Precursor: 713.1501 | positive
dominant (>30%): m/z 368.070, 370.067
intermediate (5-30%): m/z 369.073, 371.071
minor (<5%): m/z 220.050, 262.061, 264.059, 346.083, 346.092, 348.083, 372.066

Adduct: [2M+Na]+
Neutral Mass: 345.0802
Formula: C15H20ClNO4S
Rdbe: 6
Smiles: c1(OC)ccc(Cl)c2c1N(C(=O)CS(=O)(=O)C(C)C)CCC2
Instrument: Bruker timsTOF Pro 2
Collision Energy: 40 eV
Ccs: 262.5
